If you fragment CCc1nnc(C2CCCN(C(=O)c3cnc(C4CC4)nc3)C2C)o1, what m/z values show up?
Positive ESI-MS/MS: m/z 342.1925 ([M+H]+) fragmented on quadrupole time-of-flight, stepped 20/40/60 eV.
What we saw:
**Strong (>30%)** 119.061; 147.056; 342.193
**Medium (5-30%)** 92.050; 93.046; 118.053; 153.103; 179.118; 275.152
**Weak (<5%)** 120.046
Ion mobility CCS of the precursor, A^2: 187.7
